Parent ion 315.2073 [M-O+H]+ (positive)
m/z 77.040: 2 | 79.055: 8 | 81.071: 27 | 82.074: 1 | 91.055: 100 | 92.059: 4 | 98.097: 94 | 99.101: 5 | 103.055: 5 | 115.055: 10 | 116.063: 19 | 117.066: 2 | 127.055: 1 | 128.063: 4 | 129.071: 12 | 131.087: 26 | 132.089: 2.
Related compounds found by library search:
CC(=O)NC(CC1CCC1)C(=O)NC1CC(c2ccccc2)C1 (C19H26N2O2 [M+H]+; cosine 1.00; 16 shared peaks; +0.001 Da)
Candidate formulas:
C14H29F3N2OS (-1.0 ppm), C16H27FN2O4 (-1.7 ppm), C19H26N2O3 (+1.8 ppm); 26 CHNOPSFCl formulas within 10 ppm
Empirical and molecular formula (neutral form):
C19H26N2O3
What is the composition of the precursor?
C19H27N2O2+
What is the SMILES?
CN(CC1CCCC1O)C(=O)C(=O)NCC1CC1c1ccccc1
Instrument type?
Bruker timsTOF Pro 2
Which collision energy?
60 eV
Collision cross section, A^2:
186.9
